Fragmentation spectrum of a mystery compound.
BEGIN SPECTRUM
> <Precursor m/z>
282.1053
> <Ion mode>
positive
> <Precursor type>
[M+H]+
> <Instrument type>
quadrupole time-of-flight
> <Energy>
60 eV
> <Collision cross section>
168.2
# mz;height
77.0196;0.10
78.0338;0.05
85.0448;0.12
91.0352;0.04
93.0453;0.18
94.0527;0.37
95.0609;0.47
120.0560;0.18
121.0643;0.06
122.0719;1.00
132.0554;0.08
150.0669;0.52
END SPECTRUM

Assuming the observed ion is [M+H]+, M is 282.1053 - 1.0073 = 281.0980 Da.
The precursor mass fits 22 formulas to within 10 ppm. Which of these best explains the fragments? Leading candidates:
C14H17FNO2P -0.2 ppm, 96%
C13H13F2N3O2 +1.6 ppm, 100%
C11H18F2NO3P -4.3 ppm, 100%
C16H12FN3O +5.6 ppm, 96%
C13H16FN3OS -6.4 ppm, 96%
Equal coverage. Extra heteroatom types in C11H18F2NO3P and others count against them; C13H13F2N3O2 stands (+1.6 ppm, RDBE 8).
Interpretation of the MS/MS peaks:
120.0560 C6H6N3+, loss of C7H8F2O2
95.0609 C5H7N2+, loss of C8H7F2NO2
94.0527 C5H6N2+, loss of C8H8F2NO2
93.0453 C5H5N2+, loss of C8H9F2NO2
85.0448 C5H6F+, loss of C8H8FN3O2
Best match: O=C1CN(C(=O)CC2CC(F)(F)C2)c2ccncc2N1 [C13H13F2N3O2]
